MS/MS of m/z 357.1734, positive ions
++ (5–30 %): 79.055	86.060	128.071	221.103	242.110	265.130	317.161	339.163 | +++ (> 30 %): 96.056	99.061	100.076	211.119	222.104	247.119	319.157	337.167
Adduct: [M+H]+
Candidate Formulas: C16H22F2N4O3 (+0.4 ppm), C13H27Cl2FN6 (+0.8 ppm), C11H20N10O4 (-2.2 ppm), C19H21FN4O2 (+3.6 ppm), C24H21FN2 (-7.7 ppm); 60 CHNOPSFCl formulas within 10 ppm
Formula: C16H22F2N4O3
Fragments: 337.167 C16H22FN4O3+, 319.157 C16H20FN4O2+, 247.119 C12H15N4O2+, 222.104 C11H13FN3O+, 211.119 C9H15N4O2+, 100.076 C5H10NO+, 99.061 C6H8F+, 96.056 C4H6N3+
Neutral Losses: FH (hydrogen fluoride) to 337.167
Diagnostic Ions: 100.076 = methylene-morpholinium
Smiles: O=C(Nc1ccn(CC(=O)N2CCOCC2)n1)C1CCC(F)(F)CC1
Instrument: Bruker timsTOF Pro 2
Collision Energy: 40 eV
Ccs: 191.6
